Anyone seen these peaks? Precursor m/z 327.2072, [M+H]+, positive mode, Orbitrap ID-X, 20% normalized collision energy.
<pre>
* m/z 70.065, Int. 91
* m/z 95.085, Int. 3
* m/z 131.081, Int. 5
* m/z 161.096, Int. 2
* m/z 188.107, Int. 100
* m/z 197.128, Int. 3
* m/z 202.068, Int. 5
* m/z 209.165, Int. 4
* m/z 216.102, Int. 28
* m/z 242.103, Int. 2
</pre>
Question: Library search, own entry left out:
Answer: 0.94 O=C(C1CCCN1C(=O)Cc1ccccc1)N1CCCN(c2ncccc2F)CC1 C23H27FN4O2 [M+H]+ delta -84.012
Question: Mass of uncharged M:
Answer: 326.1994
Question: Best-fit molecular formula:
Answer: C20H26N2O2
Question: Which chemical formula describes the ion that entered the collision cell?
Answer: C20H27N2O2+
Question: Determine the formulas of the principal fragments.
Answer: 216.102 C13H14NO2+, 209.165 C12H21N2O+, 197.128 C10H17N2O2+, 188.107 C12H14NO+, 70.065 C4H8N+
Question: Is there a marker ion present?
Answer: 70.065 = pyrrolinium (proline/pyrrolidine immonium)
Question: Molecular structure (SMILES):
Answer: O=C(NCC1(C2CC2)CC1)C1CCCN1C(=O)Cc1ccccc1
